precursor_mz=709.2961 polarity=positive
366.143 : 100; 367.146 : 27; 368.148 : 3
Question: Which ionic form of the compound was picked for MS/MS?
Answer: [2M+Na]+
Question: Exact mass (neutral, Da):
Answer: 343.1532
Question: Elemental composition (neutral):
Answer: C18H21N3O4
Question: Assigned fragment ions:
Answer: 366.143 C18H21N3NaO4+
Question: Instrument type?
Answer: Bruker timsTOF Pro 2
Question: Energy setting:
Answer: 60 eV
Question: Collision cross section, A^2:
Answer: 250.9
